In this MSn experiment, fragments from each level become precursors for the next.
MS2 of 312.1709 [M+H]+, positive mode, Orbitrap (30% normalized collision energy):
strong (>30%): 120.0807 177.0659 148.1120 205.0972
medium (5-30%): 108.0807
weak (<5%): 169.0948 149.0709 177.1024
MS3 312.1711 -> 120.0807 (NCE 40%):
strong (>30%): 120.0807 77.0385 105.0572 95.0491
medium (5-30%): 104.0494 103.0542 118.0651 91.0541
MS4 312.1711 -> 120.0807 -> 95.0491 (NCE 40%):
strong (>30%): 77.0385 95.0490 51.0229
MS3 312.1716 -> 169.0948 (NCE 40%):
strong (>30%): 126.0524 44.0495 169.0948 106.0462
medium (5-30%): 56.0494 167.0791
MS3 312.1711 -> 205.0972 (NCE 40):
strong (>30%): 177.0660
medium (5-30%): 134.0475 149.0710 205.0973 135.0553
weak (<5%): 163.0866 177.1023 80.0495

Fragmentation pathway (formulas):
C18H22N3O2+ -(C10H12N2O2)-> C8H10N+
C18H22N3O2+ -(C7H9N)-> C11H13N2O2+
Formula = C18H21N3O2
Smiles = CN(CCCNc1cccc2c1NC(=O)CO2)c1ccccc1
